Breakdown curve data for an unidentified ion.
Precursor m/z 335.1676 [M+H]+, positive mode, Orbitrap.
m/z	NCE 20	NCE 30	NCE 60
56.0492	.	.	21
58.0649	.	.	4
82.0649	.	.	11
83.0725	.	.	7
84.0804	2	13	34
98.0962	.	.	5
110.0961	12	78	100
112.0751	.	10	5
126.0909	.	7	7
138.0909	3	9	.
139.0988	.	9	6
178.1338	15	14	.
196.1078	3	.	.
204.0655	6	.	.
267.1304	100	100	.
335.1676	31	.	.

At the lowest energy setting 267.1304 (C14H17F2N2O+) is the base peak; at the highest, 110.0961 (C7H12N+) is.
FRAGMENTS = 267.1304 C14H17F2N2O+; 178.1338 C10H16N3+; 110.0961 C7H12N+; 84.0804 C5H10N+; 82.0649 C5H8N+; 56.0492 C3H6N+
FORMULA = C17H20F2N4O
SMILES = CC(C(=O)Nc1ccc(F)c(F)c1)N1CCCC(n2cccn2)C1
